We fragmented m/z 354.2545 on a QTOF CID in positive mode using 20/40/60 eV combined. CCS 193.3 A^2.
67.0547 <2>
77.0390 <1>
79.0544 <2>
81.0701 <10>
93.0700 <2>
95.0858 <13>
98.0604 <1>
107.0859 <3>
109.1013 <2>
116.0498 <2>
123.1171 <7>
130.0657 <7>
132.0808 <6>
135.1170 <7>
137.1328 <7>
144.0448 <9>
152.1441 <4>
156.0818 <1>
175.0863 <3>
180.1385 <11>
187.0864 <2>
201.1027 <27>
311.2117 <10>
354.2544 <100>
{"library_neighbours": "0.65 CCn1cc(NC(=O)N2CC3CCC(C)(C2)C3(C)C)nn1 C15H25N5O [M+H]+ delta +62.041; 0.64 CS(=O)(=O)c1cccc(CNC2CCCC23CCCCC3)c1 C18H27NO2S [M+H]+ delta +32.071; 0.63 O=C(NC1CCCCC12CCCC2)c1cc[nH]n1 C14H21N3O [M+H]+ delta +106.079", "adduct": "[M+H]+", "formula": "C22H31N3O", "fragments": "201.1027 C12H13N2O+; 180.1385 C11H18NO+; 95.0858 C7H11+", "groups": "amide, primary amine, benzene ring, indole, pyrrolidine", "name": "3-(5-{1,3,3-trimethyl-6-azabicyclo[3.2.1]octane-6-carbonyl}-1H-indol-1-yl)propan-1-amine", "smiles": "CC1(C)CC2CC(C)(CN2C(=O)c2ccc3c(ccn3CCCN)c2)C1"}
